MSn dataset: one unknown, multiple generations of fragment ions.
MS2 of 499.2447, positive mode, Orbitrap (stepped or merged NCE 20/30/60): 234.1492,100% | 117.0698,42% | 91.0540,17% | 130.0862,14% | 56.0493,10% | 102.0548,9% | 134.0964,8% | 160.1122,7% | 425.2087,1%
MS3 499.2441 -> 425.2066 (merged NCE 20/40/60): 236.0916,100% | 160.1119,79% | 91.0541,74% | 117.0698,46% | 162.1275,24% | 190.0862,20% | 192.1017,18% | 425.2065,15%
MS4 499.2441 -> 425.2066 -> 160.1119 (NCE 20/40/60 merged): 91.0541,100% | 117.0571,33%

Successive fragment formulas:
C27H35N2O7+ -(C3H6O2)-> C24H29N2O5+ -(C13H15NO5)-> C11H14N+
{"adduct": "[M+H]+", "formula": "C27H34N2O7", "name": "Moexipril", "smiles": "CCOC(=O)C(CCc1ccccc1)NC(C)C(=O)N1Cc2cc(OC)c(OC)cc2CC1C(=O)O"}
